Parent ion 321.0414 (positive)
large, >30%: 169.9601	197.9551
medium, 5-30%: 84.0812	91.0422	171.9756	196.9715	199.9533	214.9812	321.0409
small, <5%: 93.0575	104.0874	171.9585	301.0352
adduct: [M+H]+
formula: C12H15BrF2N2O
fragments: 301.0352 C12H15BrFN2O+, 214.9812 C7H8BrN2O+, 197.9551 C7H5BrNO+, 171.9756 C6H7BrN+, 169.9601 C6H5BrN+, 91.0422 C6H5N+, 84.0812 C5H10N+
smiles: Cc1c(Br)cncc1C(=O)NC(C)(C)C(C)(F)F
instrument: Bruker timsTOF Pro 2
collision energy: 40 eV
ccs: 164.4
